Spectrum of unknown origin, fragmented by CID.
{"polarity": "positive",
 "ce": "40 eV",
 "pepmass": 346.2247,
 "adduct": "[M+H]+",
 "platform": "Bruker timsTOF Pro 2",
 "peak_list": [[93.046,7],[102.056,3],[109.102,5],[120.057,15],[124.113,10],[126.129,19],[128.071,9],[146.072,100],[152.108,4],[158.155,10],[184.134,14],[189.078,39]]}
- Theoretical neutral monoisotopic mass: 345.2165
- Determine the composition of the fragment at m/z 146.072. C8H8N3+
- Formula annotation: C18H27N5O2
- Key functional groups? methoxy; urea; pyridine; pyrrolidine
- Structure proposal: N(C(=O)N1CCCC1(CCC)COC)C(C)c1nnc2ccccn12
